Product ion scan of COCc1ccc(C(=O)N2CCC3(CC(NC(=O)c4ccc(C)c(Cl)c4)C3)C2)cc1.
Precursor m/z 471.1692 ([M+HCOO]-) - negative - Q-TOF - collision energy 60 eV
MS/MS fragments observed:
Major at m/z 194.038.
Moderate at m/z 125.015 167.027.
Minor at m/z 179.014.
